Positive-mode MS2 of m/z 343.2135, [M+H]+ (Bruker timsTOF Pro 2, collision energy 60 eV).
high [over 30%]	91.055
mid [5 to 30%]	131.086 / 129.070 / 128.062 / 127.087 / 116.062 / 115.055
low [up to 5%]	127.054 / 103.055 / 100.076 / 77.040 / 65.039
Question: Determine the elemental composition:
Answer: C19H26N4O2
Question: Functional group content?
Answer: urea, benzene ring
Question: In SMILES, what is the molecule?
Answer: CC(NC(=O)NC1CC(c2ccccc2)C1)c1nc(C(C)(C)C)no1
Question: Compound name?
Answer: 1-[1-(3-tert-butyl-1,2,4-oxadiazol-5-yl)ethyl]-3-[(1r,3r)-3-phenylcyclobutyl]urea
